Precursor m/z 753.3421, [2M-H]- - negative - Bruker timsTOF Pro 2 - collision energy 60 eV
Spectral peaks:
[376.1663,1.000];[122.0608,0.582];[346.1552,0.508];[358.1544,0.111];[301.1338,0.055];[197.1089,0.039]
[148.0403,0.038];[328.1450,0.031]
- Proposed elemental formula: C22H23N3O3
- IHD? 13
- Deduced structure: Cc1ccc(NC(=O)C2CCOC2c2cnn(Cc3ccccc3)c2)c(O)c1
